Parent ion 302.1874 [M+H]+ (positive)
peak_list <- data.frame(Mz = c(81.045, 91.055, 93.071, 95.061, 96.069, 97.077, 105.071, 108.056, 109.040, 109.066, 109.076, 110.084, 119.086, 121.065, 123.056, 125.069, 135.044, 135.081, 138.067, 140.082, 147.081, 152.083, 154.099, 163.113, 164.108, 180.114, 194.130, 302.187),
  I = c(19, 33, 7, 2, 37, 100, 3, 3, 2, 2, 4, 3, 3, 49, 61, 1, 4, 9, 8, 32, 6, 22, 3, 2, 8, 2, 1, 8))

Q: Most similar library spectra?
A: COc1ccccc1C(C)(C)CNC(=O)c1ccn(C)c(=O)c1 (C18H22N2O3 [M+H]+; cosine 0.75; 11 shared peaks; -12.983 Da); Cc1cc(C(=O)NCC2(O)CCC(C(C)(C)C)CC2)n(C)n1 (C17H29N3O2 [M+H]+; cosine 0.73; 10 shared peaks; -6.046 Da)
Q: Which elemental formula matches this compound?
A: C17H23N3O2
Q: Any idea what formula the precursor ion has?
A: C17H24N3O2+
Q: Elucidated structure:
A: COc1ccccc1C(C)(C)CNC(=O)c1cc(C)nn1C
Q: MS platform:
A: Bruker timsTOF Pro 2
Q: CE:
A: 40 eV
